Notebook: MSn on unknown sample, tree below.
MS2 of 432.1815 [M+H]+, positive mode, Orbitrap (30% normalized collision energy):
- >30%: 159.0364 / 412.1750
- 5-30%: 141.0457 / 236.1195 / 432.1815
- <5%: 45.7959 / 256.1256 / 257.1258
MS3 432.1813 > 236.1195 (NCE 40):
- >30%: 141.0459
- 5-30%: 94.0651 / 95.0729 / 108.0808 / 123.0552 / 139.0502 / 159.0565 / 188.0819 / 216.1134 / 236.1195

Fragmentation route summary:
C19H23F5N5O+ -(C7H8F4N2)-> C12H15FN3O+
{"formula": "C19H22F5N5O", "smiles": "c1c(C(F)(F)F)ccnc1N(C)CC1CCN(C(=O)c2cn(C)nc2C(F)F)CC1"}
